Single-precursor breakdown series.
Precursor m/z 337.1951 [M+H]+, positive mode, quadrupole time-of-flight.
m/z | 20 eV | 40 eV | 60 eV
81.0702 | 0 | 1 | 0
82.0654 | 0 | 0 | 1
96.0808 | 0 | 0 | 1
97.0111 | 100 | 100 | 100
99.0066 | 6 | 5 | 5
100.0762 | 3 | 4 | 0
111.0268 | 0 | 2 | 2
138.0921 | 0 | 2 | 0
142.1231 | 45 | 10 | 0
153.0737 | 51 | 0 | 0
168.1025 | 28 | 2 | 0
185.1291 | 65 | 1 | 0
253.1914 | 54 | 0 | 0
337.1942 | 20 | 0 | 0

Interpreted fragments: 253.1914 C14H25N2O2+; 185.1291 C9H17N2O2+; 168.1025 C9H14NO2+; 153.0737 C9H13S+; 142.1231 C8H16NO+; 97.0111 C5H5S+. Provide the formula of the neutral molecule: C18H28N2O2S. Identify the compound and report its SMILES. CC(C)CC(NC(=O)N1CCOC(C)(C2CC2)C1)c1cccs1.
